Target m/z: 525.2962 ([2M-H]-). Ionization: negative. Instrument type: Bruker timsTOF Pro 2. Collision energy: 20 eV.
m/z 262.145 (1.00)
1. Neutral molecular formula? C15H21NO3
2. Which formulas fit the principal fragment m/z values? 262.145 C15H20NO3-
